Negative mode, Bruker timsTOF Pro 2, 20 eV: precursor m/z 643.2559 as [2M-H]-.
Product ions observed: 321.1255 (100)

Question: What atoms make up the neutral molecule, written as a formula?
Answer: C19H18N2O3
Question: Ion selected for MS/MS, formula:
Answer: C38H35N4O6-
Question: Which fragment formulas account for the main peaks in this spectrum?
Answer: 321.1255 C19H17N2O3-
